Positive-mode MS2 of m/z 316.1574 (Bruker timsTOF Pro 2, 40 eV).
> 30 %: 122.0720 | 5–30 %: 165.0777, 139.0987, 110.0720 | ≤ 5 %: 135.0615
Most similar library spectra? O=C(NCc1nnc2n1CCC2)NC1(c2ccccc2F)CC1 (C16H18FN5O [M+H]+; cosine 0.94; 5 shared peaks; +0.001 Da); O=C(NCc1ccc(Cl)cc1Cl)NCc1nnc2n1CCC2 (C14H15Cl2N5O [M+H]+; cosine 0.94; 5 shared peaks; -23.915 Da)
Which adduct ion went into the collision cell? [M+H]+
Candidate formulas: C16H18FN5O (+1.9 ppm), C12H26FNO5S (-4.6 ppm), C10H20F3N5O3 (-5.4 ppm), C11H25NO9 (-8.9 ppm), C14H28Cl2FNO (-9.8 ppm); 34 CHNOPSFCl formulas within 10 ppm
Write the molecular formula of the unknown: C16H18FN5O
The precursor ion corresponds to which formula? C16H19FN5O+
Key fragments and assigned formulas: 165.0777 C7H9N4O+; 135.0615 C9H8F+
DBE: 10
Compound: 3-[1-(3-fluorophenyl)cyclopropyl]-1-({5H,6H,7H-pyrrolo[2,1-c][1,2,4]triazol-3-yl}methyl)urea
Putative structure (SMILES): O=C(NCc1nnc2n1CCC2)NC1(c2cccc(F)c2)CC1
